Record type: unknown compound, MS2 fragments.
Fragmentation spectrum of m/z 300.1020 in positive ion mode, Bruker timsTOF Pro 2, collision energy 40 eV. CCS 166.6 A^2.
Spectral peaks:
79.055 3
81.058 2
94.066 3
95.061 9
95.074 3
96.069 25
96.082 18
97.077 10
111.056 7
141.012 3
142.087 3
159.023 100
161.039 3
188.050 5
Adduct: [M+H]+
Neutral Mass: 299.0940
Precursor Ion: C12H18N3O4S+
Fragments: 159.023 C5H7N2O2S+; 97.077 C5H9N2+; 96.082 C6H10N+; 96.069 C5H8N2+; 95.061 C5H7N2+
Formula: C12H17N3O4S
Rdbe: 6
Groups: carboxylic acid; sulfonamide; pyrazole
Smiles: Cc1[nH]nc(C)c1S(=O)(=O)N1CC2(CCC2)C1C(=O)O
